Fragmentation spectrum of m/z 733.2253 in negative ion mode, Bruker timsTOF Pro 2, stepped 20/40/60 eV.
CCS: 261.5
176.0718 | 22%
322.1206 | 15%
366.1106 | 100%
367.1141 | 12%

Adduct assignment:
[2M-H]-
Which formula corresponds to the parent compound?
C19H17N3O5
RDB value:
13
Can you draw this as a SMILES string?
O=C(O)C1Cc2ccccc2CN1C(=O)CCc1nc(-c2ccoc2)no1
